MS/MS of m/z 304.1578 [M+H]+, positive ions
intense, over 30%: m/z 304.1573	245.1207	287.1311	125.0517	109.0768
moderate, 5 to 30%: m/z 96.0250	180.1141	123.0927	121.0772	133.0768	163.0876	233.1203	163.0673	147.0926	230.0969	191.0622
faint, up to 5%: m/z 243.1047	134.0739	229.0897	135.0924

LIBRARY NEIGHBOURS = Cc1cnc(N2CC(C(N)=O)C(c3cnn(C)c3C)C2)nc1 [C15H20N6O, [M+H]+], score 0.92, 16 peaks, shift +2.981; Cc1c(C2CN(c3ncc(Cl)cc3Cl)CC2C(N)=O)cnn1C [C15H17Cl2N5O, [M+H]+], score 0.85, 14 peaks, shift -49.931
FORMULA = C15H18FN5O
FRAGMENTS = 287.1311 C15H16FN4O+, 245.1207 C13H14FN4+, 180.1141 C9H14N3O+, 125.0517 C6H6FN2+, 96.0250 C5H3FN+
SMILES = Cc1c(C2CN(c3ccc(F)cn3)CC2C(N)=O)cnn1C
INSTRUMENT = Bruker timsTOF Pro 2
COLLISION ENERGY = stepped 20/40/60 eV
